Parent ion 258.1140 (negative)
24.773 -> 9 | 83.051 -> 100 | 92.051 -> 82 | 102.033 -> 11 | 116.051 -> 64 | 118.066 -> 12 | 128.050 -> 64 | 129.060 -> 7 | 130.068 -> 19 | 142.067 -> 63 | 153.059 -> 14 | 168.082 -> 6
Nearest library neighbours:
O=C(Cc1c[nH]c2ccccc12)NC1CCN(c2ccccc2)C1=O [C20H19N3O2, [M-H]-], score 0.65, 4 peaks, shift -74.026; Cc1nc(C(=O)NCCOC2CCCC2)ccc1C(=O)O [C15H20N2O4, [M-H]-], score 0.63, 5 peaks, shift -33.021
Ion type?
[M-H]-
Determine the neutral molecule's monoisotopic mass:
259.1208
Candidate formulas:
C15H17NO3 (+1.7 ppm), C10H20F3NOS (-1.9 ppm), C13H19F2NS (+2.5 ppm), C12H18FNO4 (-2.7 ppm), C10H18ClN5O (+5.0 ppm); 13 CHNOPSFCl formulas within 10 ppm
Best-fit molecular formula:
C15H17NO3
Which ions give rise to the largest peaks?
128.050 C9H6N-, 92.051 C6H6N-, 83.051 C5H7O-
Write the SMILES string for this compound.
c1cccc2c1C(CC(=O)O)CCN2C(=O)C1CC1
MS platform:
Bruker timsTOF Pro 2
Which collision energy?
60 eV
CCS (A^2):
168.8
